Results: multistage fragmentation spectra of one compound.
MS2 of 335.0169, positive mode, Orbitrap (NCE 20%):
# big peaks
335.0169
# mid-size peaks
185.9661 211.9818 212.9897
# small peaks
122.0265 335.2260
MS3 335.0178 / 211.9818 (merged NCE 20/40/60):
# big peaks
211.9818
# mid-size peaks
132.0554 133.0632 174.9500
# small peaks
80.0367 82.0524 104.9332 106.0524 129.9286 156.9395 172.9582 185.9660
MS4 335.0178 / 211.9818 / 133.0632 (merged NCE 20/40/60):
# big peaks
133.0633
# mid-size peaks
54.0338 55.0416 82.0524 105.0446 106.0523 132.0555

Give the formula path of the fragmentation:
C10H16BrN4O2S+, minus C3H9NO2S gives C7H7BrN3+, minus Br gives C7H7N3+
ADDUCT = [M+H]+
FORMULA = C10H15BrN4O2S
SMILES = CN(CC1CN(c2ncc(Br)cn2)C1)S(C)(=O)=O
